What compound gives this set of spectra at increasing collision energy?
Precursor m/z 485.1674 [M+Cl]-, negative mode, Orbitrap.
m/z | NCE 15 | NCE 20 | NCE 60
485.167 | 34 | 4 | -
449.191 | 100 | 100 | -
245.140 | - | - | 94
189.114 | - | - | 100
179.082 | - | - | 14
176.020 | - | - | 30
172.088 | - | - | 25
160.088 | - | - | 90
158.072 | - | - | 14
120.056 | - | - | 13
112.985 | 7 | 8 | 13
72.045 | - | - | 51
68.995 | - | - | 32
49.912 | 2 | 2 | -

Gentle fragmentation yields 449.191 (C21H24F3N6O2-) as the main ion, while stronger fragmentation makes 189.114 (C10H13N4-) the main ion.
Label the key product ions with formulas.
449.191 C21H24F3N6O2-, 245.140 C13H17N4O-, 189.114 C10H13N4-, 172.088 C10H10N3-, 160.088 C9H10N3-, 158.072 C9H8N3-, 120.056 C6H6N3-, 72.045 C3H6NO-
Which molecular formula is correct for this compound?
C21H25F3N6O2
Translate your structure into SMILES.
CCC(=O)N1CCC(Nc2ncnc3c2CN(c2cnc(OC)c(C(F)(F)F)c2)CC3)C1
Library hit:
Leniolisib
